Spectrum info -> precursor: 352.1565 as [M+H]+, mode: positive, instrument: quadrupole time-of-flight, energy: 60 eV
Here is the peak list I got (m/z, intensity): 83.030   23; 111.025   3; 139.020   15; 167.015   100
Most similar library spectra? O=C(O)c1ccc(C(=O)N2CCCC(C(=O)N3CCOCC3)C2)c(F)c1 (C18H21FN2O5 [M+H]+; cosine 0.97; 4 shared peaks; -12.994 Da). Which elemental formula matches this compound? C18H22FNO5. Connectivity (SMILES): O=C(O)c1ccc(C(=O)N2CCC(OCC3CCOC3)CC2)c(F)c1.
